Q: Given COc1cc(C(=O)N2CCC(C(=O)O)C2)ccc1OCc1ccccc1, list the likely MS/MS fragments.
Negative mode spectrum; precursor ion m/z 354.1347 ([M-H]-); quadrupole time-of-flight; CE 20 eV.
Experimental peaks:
178.0513 0.25 / 218.0822 0.02 / 219.0892 0.70 / 263.0798 0.12 / 310.1438 0.13
354.1335 1.00
CCS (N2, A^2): 197.3
